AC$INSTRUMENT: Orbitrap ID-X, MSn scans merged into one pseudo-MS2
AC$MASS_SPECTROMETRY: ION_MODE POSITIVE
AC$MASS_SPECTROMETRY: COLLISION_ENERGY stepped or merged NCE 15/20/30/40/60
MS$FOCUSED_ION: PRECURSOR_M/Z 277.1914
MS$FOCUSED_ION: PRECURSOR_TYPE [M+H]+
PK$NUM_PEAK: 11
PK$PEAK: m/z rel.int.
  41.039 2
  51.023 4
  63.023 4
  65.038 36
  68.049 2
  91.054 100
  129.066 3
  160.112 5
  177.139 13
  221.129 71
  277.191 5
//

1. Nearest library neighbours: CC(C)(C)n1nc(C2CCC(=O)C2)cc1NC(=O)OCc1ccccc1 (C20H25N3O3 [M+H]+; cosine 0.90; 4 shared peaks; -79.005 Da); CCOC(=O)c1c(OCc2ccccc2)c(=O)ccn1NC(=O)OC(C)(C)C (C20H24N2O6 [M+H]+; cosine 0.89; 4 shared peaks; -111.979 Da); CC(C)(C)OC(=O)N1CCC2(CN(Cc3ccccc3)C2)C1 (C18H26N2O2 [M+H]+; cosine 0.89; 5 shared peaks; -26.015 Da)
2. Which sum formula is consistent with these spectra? C16H24N2O2
3. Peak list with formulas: 221.129 C12H17N2O2+, 177.139 C11H17N2+, 160.112 C11H14N+, 91.054 C7H7+, 65.038 C5H5+, 63.023 C5H3+, 51.023 C4H3+
4. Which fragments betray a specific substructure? 91.054 = benzyl/tropylium
5. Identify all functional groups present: tertiary amine; carbamate; benzene ring; pyrrolidine
6. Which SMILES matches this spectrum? c1(CN2CCC(NC(=O)OC(C)(C)C)C2)ccccc1
